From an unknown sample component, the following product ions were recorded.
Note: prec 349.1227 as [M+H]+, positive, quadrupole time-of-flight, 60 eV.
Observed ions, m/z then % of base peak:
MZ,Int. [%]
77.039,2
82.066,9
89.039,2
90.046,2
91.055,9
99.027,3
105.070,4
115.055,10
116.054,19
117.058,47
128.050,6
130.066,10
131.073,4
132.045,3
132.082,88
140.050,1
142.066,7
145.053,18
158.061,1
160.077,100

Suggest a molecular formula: C17H20N2O4S
In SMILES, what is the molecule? CN1C(=O)CC(C(=O)NC2(C(=O)O)CCSCC2)c2ccccc21
